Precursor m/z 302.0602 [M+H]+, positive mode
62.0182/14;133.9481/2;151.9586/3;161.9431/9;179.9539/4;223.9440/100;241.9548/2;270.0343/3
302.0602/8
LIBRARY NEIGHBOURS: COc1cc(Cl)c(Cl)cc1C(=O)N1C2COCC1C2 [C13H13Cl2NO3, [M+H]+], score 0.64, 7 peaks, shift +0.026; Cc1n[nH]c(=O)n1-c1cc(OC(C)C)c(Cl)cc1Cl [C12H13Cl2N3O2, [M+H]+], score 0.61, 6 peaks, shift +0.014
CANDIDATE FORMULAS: C14H11N3O3S (+2.7 ppm), C11H9F6NO2 (-2.7 ppm), C12H16NO4PS (-2.8 ppm), C10H10F2N5O2P (-3.6 ppm); 26 CHNOPSFCl formulas within 5 ppm
FORMULA: C14H11N3O3S
PRECURSOR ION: C14H12N3O3S+
CLASS: Benzimidazoles
GROUPS: ketone; methoxy; carbamate; benzene ring; thiophene; imidazole
NAME: nocodazole
SMILES: COC(=O)Nc1nc2ccc(C(=O)c3cccs3)cc2[nH]1
INSTRUMENT: Orbitrap ID-X
COLLISION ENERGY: NCE 15
